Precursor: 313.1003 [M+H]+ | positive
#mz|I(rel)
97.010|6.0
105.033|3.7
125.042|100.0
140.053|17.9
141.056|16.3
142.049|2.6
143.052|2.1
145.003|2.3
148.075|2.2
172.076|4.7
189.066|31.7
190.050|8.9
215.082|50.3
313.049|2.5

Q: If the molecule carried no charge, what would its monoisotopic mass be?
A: 312.0932
Q: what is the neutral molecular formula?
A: C17H16N2O2S
Q: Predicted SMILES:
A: CC(Cc1cccs1)NC(=O)c1cc(-c2ccccc2)on1
Q: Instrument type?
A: Orbitrap ID-X
Q: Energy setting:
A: NCE 20%
